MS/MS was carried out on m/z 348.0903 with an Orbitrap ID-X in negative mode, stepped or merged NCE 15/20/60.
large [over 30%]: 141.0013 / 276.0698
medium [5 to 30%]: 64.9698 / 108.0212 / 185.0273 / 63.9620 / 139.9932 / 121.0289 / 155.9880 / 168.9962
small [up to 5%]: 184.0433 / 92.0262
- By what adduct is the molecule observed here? [M-H]-
- Uncharged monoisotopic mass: 349.0984
- Can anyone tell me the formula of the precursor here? C17H18NO5S-
- For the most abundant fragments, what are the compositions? 276.0698 C14H14NO3S-, 141.0013 C6H5O2S-, 64.9698 HO2S-
- Write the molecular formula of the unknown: C17H19NO5S
- Which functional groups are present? carboxylic acid; sulfonamide; benzene ring
- Proposed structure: CCOc1ccc(S(=O)(=O)N(C)Cc2ccccc2)cc1C(=O)O
